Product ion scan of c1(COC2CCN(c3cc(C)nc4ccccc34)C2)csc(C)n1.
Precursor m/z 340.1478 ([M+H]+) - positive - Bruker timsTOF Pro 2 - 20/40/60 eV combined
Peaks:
[70.9953,7%]
[112.0219,21%]
[143.0733,6%]
[144.0804,4%]
[157.0885,3%]
[168.0782,3%]
[169.0781,3%]
[170.0843,7%]
[171.0921,28%]
[183.0924,7%]
[184.1023,4%]
[185.1077,3%]
[211.1234,16%]
[227.1182,6%]
[229.1337,8%]
[340.1488,100%]
Collision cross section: 180.8
